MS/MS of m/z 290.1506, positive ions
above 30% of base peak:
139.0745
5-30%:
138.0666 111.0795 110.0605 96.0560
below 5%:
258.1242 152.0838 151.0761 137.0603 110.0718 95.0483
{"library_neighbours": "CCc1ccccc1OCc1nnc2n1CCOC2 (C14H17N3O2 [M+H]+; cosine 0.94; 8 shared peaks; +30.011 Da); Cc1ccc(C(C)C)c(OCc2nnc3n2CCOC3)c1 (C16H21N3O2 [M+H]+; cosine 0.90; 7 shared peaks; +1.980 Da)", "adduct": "[M+H]+", "neutral_mass": "289.1426", "formula": "C15H19N3O3", "precursor_ion": "C15H20N3O3+", "fragments": "139.0745 C8H11O2+, 138.0666 C6H8N3O+, 96.0560 C4H6N3+", "groups": "methoxy, benzene ring", "name": "3-[(4-methoxy-2,6-dimethylphenoxy)methyl]-5H,6H,8H-[1,2,4]triazolo[3,4-c][1,4]oxazine", "smiles": "COc1cc(C)c(OCc2nnc3n2CCOC3)c(C)c1", "instrument": "Bruker timsTOF Pro 2", "collision_energy": "40 eV", "ccs": "170.4"}
